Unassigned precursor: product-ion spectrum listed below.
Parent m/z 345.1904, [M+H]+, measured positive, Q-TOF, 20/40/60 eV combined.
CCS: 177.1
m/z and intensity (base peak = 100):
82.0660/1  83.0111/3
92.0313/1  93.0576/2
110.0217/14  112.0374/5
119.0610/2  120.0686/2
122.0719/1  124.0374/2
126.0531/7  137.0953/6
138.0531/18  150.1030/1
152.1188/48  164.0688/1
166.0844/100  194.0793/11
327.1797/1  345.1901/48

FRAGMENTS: 194.0793 C8H11F3NO+, 166.0844 C7H11F3N+, 138.0531 C5H7F3N+, 126.0531 C4H7F3N+, 110.0217 C3H3F3N+
FORMULA: C16H23F3N4O
RDBE: 6
GROUPS: amide, tertiary amine, pyridine, piperidine, trifluoromethyl
SMILES: CN(C)c1ncccc1N(C)C(=O)C1CCCN(CC(F)(F)F)C1
NAME: N-[2-(dimethylamino)pyridin-3-yl]-N-methyl-1-(2,2,2-trifluoroethyl)piperidine-3-carboxamide
